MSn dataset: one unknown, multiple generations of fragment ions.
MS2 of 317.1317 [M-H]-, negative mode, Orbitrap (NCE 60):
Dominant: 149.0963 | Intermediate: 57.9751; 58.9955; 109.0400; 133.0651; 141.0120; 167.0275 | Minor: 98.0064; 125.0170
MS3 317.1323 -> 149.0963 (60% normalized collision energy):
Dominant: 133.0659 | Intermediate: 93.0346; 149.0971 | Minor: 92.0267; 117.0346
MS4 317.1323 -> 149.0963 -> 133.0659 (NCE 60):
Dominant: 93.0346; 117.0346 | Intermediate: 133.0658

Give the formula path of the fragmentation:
C17H21N2O2S- -(C7H8N2OS)-> C10H13O- -(CH4)-> C9H9O-
{"formula": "C17H22N2O2S", "smiles": "Cc1cc(=O)nc(SCCOc2ccc(C(C)(C)C)cc2)[nH]1"}
